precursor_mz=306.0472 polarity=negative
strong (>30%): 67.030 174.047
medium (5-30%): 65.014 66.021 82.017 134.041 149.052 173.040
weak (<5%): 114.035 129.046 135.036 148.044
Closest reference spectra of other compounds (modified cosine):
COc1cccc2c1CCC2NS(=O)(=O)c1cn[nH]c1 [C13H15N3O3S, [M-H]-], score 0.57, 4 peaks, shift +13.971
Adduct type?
[M-H]-
Possible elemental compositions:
C12H10FN5O2S (+1.8 ppm), C9H17ClF2NO4P (-2.3 ppm), C7H5F4N9O (-2.7 ppm); 62 CHNOPSFCl formulas within 10 ppm
Candidate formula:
C12H10FN5O2S
Which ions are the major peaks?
174.047 C9H5FN3-, 67.030 C3H3N2-, 66.021 C3H2N2-, 65.014 C3HN2-
SMILES:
O=S(=O)(Nc1cc(F)ccc1-n1cccn1)c1cn[nH]c1
Instrument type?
Bruker timsTOF Pro 2
Which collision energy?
60 eV
Collision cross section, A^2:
162.6
